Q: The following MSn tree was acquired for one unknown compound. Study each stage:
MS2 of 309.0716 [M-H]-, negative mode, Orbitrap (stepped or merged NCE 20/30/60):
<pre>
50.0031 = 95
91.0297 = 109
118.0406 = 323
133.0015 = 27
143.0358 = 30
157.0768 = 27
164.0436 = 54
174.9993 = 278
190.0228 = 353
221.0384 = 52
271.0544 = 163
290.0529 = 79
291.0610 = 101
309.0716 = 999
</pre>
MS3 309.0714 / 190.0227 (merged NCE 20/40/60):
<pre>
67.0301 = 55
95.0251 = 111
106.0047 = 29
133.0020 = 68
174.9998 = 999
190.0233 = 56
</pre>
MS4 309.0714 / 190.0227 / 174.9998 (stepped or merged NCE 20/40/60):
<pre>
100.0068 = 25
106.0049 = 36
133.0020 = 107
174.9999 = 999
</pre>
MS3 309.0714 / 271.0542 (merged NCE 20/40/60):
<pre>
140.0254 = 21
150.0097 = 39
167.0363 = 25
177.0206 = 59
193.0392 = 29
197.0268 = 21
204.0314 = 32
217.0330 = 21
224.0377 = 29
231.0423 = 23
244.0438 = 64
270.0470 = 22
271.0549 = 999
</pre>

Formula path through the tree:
C12H8F3N6O-, minus FH3O gives C12H5F2N6-
{"formula": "C12H9F3N6O", "smiles": "Cn1cc(NC(=O)c2ccc3nncn3c2)c(C(F)(F)F)n1"}
